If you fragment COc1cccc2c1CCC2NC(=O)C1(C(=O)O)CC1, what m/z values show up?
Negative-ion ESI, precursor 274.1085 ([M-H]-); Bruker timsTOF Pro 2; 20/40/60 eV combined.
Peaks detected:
#1 peak 230.1187 / 100 = C14H16NO2-
#2 peak 274.1087 / 45 = C15H16NO4-
#3 peak 146.0617 / 30 = C9H8NO-
#4 peak 84.0447 / 25 = C4H6NO-
#5 peak 130.0423 / 19 = C9H6O-
#6 peak 145.0657 / 18 = C10H9O-
#7 peak 144.0453 / 16 = C9H6NO-
#8 peak 215.0950 / 6 = C13H13NO2-
#9 peak 160.0767 / 6 = C10H10NO-
CCS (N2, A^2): 172.3
